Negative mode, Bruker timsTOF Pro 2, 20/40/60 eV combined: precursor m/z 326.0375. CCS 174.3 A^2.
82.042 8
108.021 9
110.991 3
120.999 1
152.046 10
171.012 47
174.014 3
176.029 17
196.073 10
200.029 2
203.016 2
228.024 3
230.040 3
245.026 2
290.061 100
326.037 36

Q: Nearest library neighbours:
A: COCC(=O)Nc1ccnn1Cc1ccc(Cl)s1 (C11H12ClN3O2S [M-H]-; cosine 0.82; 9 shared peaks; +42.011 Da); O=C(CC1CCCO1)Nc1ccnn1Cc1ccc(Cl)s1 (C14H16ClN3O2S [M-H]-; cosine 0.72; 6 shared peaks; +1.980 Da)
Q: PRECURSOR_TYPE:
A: [M-H]-
Q: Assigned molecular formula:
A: C13H14ClN3O3S
Q: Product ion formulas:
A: 290.061 C13H12N3O3S-, 228.024 C11H6N3OS-, 196.073 C8H10N3O3-, 176.029 C8H6N3S-, 174.014 C8H4N3S-, 152.046 C6H6N3O2-, 108.021 C4H2N3O-, 82.042 C3H4N3-
Q: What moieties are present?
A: amide; thiophene; pyrazole; aryl chloride
Q: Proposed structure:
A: O=C(Nc1ccnn1Cc1ccc(Cl)s1)C1COCCO1
